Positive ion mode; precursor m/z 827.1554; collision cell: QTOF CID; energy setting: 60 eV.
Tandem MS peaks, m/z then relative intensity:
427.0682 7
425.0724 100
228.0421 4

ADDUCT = [2M+Na]+
FORMULA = C17H18Cl2F2N4O
SMILES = Cn1cc(C(=O)NC2CCCN(c3ccc(Cl)cc3Cl)C2)c(C(F)F)n1
